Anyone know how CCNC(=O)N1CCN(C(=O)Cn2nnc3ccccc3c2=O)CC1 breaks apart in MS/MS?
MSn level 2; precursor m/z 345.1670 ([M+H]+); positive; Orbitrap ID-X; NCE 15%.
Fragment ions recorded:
85.0759|0.23 (C4H9N2+);99.0915|0.15 (C5H11N2+);126.1024|0.07 (C6H12N3+);127.0864|0.50 (C6H11N2O+);132.0443|0.08;134.0599|0.41;140.1181|0.11 (C7H14N3+);160.0392|0.06;170.1287|0.24 (C8H16N3O+);198.1235|0.85 (C9H16N3O2+);201.1020|0.06;218.1287|0.11;228.1132|0.13;244.1082|0.05 (C13H14N3O2+);246.1235|1.00;317.1606|0.26
